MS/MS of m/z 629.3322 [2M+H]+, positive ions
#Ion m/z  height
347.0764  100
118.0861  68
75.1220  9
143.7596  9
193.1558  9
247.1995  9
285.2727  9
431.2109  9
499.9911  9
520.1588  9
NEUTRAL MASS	314.1630
FORMULA	C18H22N2O3
FRAGMENTS	118.0861 C5H12NO2+
SMILES	c1cccc2c(C(C)NC(=O)NC3COCC3OC)cccc12
INSTRUMENT	Bruker timsTOF Pro 2
COLLISION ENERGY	60 eV
CCS	239.7
